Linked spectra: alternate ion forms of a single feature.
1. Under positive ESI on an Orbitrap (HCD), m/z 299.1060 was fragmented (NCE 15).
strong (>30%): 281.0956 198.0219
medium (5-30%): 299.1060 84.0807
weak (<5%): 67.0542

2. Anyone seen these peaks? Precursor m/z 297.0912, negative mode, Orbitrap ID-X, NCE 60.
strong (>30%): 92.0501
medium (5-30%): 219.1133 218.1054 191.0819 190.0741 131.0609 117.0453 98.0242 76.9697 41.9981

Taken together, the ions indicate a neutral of 298.0987 from 299.1060 as [M+H]+, 298.0985 from 297.0912 as [M-H]-.
Question: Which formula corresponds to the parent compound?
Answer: C13H18N2O4S
Question: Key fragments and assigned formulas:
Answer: from the [M+H]+ precursor, 281.0956 C13H17N2O3S+; 198.0219 C8H8NO3S+; 84.0807 C5H10N+
Question: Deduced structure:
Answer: CS(=O)(=O)Nc1ccc(C(=O)NCC2(O)CCC2)cc1
